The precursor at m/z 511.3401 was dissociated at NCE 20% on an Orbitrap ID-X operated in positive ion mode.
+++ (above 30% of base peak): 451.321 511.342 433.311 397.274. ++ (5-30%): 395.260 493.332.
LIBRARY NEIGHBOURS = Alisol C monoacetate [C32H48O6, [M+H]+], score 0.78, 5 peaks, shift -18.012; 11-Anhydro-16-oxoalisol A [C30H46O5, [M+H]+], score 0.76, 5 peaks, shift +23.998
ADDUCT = [M+Na]+
FORMULA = C30H48O5
PRECURSOR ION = C30H48NaO5+
FRAGMENTS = 493.332 C30H46NaO4+; 451.321 C30H43O3+; 433.311 C30H41O2+; 397.274 C26H37O3+; 395.260 C26H35O3+
CLASS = Lipids and lipid-like molecules > Prenol lipids > Triterpenoids
SMILES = CC1CC(C(O)C(C)(C)O)OC2CC3(C)C(=C12)CC(O)C1C2(C)CCC(=O)C(C)(C)C2CCC13C
NAME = alisol F
